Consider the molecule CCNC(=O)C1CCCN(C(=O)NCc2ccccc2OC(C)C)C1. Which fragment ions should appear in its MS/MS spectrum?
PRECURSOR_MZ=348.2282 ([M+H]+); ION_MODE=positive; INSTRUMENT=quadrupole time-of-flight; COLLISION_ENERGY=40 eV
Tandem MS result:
Peak m/z;Intensity %
77.039;5
79.055;4
84.081;12
91.055;4
107.050;100
112.076;7
121.066;3
149.097;9
155.119;3
157.134;5
183.113;4
Ion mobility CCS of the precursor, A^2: 184.4
